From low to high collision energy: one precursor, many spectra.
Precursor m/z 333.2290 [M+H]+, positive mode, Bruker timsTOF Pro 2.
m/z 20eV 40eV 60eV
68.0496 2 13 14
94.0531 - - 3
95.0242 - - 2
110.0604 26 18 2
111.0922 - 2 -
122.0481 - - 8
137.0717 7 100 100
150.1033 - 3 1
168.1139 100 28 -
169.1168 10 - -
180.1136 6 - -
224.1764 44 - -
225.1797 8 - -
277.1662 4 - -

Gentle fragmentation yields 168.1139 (C8H14N3O+) as the main ion, while stronger fragmentation makes 137.0717 (C7H9N2O+) the main ion.
FRAGMENTS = 224.1764 C12H22N3O+; 168.1139 C8H14N3O+; 137.0717 C7H9N2O+; 110.0604 C6H8NO+; 68.0496 C4H6N+
FORMULA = C18H28N4O2
SMILES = Cc1noc(C)c1CN(C)C(=O)c1cc(C(C)C)n(C(C)(C)C)n1
